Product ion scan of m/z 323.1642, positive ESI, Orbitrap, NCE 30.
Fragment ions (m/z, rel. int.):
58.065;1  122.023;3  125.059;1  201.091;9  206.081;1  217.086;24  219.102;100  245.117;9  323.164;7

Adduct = [M+H]+
Formula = C21H22O3
Fragments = 245.117 C15H17O3+, 219.102 C13H15O3+, 217.086 C13H13O3+, 201.091 C13H13O2+
Neutral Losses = C6H6 (benzene) to 245.117
Smiles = O=C1CCCC2=C1C(CCc1ccccc1)C1=C(CCCC1=O)O2
